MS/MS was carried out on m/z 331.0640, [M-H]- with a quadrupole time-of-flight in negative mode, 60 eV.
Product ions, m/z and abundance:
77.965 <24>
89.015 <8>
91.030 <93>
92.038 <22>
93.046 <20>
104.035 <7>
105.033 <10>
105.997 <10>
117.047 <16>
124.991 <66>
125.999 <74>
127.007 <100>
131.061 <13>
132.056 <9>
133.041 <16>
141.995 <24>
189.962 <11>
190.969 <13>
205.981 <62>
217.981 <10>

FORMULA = C12H17ClN4O3S
FRAGMENTS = 205.981 C5H5ClN3O2S-, 127.007 C5H4ClN2-, 124.991 C5H2ClN2-, 91.030 C5H3N2-, 77.965 NO2S-
NAME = 5-chloro-N-(1-cyanopropan-2-yl)-6-[(3-hydroxypropyl)amino]pyridine-3-sulfonamide
SMILES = C(#N)CC(C)NS(=O)(=O)c1cnc(NCCCO)c(Cl)c1
